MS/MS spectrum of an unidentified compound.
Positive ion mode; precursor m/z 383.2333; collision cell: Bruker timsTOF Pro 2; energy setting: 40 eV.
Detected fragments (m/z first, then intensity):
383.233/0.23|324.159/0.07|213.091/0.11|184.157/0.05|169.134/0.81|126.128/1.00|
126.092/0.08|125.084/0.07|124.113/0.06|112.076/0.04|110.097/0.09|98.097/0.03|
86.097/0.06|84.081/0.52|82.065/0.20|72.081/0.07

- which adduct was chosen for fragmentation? [M+H]+
- Formula: C23H30N2O3
- What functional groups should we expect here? amide; tertiary amine; benzene ring; piperidine
- SMILES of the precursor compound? Cc1ccc(Oc2ccc(OCC(=O)NC3CCN(C(C)C)CC3)cc2)cc1
- Name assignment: 2-[4-(4-methylphenoxy)phenoxy]-N-[1-(propan-2-yl)piperidin-4-yl]acetamide
